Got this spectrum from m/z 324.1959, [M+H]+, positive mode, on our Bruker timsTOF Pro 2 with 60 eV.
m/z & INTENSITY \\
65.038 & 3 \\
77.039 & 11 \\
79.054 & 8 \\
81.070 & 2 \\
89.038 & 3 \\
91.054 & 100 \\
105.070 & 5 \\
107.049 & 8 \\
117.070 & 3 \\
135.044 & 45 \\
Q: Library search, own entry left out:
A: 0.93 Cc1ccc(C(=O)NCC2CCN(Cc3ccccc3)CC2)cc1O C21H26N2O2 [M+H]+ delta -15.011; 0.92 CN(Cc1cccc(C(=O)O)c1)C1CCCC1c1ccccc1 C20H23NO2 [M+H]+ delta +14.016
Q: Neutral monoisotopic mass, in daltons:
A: 323.1885
Q: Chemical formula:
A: C21H25NO2
Q: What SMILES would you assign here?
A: O=C(O)c1cccc(CNC2(Cc3ccccc3)CCCCC2)c1
